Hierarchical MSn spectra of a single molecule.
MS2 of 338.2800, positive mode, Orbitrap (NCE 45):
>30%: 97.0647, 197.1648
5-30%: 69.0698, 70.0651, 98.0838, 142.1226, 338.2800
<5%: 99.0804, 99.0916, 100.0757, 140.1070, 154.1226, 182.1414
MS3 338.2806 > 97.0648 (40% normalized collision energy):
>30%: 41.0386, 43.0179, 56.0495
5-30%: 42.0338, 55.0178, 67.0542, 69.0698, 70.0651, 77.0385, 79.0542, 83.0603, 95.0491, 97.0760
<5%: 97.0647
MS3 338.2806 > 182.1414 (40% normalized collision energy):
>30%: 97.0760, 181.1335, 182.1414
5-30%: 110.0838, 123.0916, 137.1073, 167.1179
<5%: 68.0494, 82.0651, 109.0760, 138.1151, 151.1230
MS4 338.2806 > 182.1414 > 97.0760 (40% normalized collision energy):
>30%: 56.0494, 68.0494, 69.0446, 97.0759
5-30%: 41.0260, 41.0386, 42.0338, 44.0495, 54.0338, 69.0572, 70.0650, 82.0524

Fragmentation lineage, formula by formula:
C19H36N3O2+ -(C13H27N3O)-> C6H9O+
C19H36N3O2+ -(C9H18NO)-> C10H18N2O+ -(C5H9O)-> C5H9N2+
Identify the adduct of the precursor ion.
[M+H]+
Which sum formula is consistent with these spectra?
C19H35N3O2
Molecular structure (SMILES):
O=C(CN1CCN(CCC2CCOC2)CC1)NC1CCCC(C)C1
